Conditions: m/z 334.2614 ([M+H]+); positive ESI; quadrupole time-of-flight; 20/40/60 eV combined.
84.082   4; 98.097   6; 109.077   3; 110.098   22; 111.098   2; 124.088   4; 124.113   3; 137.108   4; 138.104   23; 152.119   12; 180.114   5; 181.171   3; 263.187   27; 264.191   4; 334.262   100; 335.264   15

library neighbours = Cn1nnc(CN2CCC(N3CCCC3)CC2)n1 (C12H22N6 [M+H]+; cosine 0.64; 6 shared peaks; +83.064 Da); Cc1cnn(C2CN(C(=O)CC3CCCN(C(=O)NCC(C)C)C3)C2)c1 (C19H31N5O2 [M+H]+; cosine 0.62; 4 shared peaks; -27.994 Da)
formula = C18H31N5O
smiles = Cc1nn(C)c(C)c1NC(=O)C(C)N1CCC(N2CCCC2)CC1
name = 2-[4-(pyrrolidin-1-yl)piperidin-1-yl]-N-(1,3,5-trimethyl-1H-pyrazol-4-yl)propanamide
